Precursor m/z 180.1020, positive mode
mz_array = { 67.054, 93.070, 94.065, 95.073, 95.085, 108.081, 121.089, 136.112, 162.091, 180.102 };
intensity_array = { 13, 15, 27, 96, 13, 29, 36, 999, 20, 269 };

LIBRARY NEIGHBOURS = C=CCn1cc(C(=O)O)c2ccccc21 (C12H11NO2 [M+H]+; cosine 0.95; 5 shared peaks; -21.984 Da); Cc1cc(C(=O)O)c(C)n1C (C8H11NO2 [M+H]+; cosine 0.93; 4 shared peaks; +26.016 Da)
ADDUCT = [M+H]+
FORMULA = C10H13NO2
FRAGMENTS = 136.112 C9H14N+; 121.089 C8H11N+; 95.073 C6H9N+
NEUTRAL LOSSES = CO2 (carbon dioxide) to 136.112
SMILES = Cc1cc(C(=O)O)c(C)n1C1CC1
INSTRUMENT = Orbitrap ID-X
COLLISION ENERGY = NCE 20
